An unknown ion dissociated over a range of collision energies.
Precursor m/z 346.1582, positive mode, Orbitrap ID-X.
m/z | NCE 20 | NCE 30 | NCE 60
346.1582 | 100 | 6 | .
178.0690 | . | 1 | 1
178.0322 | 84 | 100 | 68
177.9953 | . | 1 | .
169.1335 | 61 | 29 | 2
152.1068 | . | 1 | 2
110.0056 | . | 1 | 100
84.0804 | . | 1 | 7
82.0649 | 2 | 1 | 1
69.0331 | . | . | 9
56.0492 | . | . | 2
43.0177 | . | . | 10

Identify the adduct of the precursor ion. [M+H]+. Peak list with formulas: 178.0322 C9H8NOS+; 169.1335 C9H17N2O+. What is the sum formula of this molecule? C18H23N3O2S. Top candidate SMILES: Cc1oc(-c2ccsc2)nc1CN1CCC(N2CCCC2=O)CC1.
